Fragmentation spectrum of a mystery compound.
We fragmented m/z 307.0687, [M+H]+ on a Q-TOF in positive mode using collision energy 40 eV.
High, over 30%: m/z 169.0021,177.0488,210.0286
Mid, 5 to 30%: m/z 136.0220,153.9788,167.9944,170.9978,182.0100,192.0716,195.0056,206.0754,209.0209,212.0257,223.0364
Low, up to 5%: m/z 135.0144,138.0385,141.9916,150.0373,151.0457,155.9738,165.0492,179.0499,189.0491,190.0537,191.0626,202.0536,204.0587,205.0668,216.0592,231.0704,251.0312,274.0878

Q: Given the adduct [M+H]+, what is the neutral mass? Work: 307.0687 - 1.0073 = 306.0614 Da.
Of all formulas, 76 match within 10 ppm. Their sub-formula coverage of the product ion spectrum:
C6H11F4N6O2P -1.0 ppm, 93%
C7H13F3N4O4S +1.5 ppm, 94%
C13H14N4OS2 +1.7 ppm, 93%
C10H15FN4O2S2 -2.0 ppm, 93%
C11H19N2O2PS2 -3.7 ppm, 90%
Coverage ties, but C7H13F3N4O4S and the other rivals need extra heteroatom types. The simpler C13H14N4OS2 is right (+1.7 ppm; RDBE 9).
Fragment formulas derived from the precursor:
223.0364 C10H11N2S2+, loss of C3H4N2O
210.0286 C9H10N2S2+, loss of C4H5N2O
209.0209 C9H9N2S2+, loss of C4H6N2O
195.0056 C8H7N2S2+, loss of C5H8N2O
177.0488 C9H9N2S+, loss of C4H6N2OS
165.0492 C8H9N2S+, loss of C5H6N2OS
Fragmentation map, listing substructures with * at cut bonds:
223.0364 *CSc1nc(C)nc2sc(C)c(C)c12
210.0286 *Sc1nc(C)nc2sc(C)c(C)c12
209.0209 *Sc1nc(C)nc2sc(C)c(C)c12
177.0488 *c1nc(C)nc2sc(C)c(C)c12
What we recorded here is 2-methyl-5-[({2,5,6-trimethylthieno[2,3-d]pyrimidin-4-yl}sulfanyl)methyl]-1,3,4-oxadiazole, with formula C13H14N4OS2 and SMILES c1(C)c(C)sc2nc(C)nc(SCc3nnc(C)o3)c12.
